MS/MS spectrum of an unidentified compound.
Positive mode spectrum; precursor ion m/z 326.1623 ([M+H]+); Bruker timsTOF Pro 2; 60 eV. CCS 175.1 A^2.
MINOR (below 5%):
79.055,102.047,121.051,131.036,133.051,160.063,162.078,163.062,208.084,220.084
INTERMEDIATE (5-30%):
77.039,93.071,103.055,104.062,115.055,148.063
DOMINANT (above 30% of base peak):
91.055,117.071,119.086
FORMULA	C17H19N5O2
SMILES	COC(=O)Cn1ncc2c(NCCc3cccc(C)c3)ncnc21
